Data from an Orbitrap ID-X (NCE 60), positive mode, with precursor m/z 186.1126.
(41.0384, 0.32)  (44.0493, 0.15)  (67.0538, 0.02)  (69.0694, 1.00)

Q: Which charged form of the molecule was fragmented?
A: [M+H]+
Q: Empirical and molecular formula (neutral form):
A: C9H15NO3
Q: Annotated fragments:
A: 69.0694 C5H9+, 44.0493 C2H6N+, 41.0384 C3H5+
Q: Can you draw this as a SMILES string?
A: CC(NC(=O)C1CCCC1)C(=O)O
